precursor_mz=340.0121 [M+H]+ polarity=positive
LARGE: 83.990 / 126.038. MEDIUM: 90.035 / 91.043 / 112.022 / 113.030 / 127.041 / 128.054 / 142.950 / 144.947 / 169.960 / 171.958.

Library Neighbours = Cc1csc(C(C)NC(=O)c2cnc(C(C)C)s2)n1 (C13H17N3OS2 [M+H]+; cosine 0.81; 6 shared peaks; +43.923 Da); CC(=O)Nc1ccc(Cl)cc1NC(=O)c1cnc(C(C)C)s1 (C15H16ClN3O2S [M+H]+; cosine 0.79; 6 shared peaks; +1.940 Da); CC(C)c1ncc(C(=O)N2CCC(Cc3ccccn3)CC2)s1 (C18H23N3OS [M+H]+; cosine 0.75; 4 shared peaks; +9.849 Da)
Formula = C13H14BrN3OS
Precursor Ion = C13H15BrN3OS+
Groups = amide, pyridine, thiazole, aryl bromide
Smiles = c1(C(C)C)ncc(C(=O)Nc2ncc(C)cc2Br)s1
Instrument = Bruker timsTOF Pro 2
Collision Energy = 60 eV
Ccs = 169.1
